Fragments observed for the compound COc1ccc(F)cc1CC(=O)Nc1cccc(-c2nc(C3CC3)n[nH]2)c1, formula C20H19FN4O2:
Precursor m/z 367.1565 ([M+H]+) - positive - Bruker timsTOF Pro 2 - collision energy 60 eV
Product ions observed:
83.0302 12 C5H4F+
83.0615 4
92.0503 6
107.0621 5
109.0456 100 C7H6F+
111.0612 7 C7H8F+
118.0530 3
119.0612 18
134.0720 6
139.0562 16 C8H8FO+
145.0406 16
173.0955 11
199.0984 6 C11H11N4+
200.1063 8
201.1142 26
227.0937 53
